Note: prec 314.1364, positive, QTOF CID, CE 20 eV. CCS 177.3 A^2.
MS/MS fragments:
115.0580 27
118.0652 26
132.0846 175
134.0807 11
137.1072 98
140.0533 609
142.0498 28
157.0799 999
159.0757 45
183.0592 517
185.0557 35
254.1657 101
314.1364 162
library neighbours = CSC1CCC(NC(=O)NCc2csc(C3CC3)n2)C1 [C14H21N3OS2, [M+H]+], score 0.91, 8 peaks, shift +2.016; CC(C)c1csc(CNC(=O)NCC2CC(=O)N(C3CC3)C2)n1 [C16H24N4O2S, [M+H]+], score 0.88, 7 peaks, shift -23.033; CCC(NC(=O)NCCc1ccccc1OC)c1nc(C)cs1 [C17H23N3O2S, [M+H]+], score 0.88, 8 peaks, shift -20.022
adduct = [M+H]+
neutral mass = 313.1283
formula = C14H23N3OS2
fragments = 183.0592 C8H11N2OS+, 157.0799 C7H13N2S+, 140.0533 C7H10NS+, 132.0846 C6H14NS+
smiles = CSC1CCC(NC(=O)NCc2csc(C(C)C)n2)C1
